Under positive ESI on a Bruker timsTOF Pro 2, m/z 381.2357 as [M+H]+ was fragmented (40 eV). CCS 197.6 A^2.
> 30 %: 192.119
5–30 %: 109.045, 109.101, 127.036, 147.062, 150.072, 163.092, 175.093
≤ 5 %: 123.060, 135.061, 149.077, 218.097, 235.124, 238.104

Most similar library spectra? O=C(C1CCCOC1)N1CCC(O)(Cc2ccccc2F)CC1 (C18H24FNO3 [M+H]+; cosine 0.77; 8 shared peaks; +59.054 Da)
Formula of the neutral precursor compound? C21H30F2N2O2
Is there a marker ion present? 109.045 = fluorobenzyl
What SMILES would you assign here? CCC1(O)CCC(NC(=O)N2CCC(C(F)c3ccccc3F)CC2)CC1
